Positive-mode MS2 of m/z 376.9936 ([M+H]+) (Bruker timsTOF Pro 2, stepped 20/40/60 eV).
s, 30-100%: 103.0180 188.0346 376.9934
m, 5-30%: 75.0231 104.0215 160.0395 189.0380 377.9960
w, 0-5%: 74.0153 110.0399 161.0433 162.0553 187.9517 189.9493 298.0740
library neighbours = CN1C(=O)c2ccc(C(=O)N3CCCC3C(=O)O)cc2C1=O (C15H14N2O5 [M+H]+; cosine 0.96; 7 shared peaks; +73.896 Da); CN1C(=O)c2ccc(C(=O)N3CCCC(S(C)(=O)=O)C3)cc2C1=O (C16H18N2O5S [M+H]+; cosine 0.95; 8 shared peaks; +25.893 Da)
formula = C16H10BrFN2O3
precursor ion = C16H11BrFN2O3+
fragments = 188.0346 C10H6NO3+; 160.0395 C9H6NO2+; 103.0180 C7H3O+
groups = amide; imide; benzene ring; aryl fluoride; aryl bromide
smiles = CN1C(=O)c2ccc(C(=O)Nc3ccc(Br)cc3F)cc2C1=O
